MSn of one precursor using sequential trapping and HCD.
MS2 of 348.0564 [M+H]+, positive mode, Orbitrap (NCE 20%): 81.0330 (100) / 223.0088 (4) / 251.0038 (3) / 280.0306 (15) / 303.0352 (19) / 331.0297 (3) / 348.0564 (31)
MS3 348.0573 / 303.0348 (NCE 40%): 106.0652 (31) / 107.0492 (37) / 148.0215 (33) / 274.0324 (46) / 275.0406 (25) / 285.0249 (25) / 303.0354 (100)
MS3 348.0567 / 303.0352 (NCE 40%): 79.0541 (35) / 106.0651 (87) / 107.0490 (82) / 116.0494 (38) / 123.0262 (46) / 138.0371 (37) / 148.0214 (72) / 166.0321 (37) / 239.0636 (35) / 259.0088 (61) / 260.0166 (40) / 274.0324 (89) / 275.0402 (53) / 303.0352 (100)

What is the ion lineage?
C16H15ClN3O2S+, minus CH3NO gives C15H12ClN2OS+
C16H15ClN3O2S+, minus CH3NO gives C15H12ClN2OS+
1. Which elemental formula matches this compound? C16H14ClN3O2S
2. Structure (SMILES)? c1(Cl)cccc(Nc2nc(CC(=O)NCc3ccco3)cs2)c1
